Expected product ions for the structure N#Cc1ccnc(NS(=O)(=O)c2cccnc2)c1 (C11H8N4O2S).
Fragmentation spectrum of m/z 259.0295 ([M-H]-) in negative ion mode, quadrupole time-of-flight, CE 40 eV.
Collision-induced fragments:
major [above 30% of base peak]:
116.0255 / 118.0411 / 141.0460 / 168.0569
moderate [5-30%]:
74.0038 / 89.0148 / 91.0302 / 93.0458 / 94.0299 / 193.0524
minor [below 5%]:
117.0458 / 195.0681
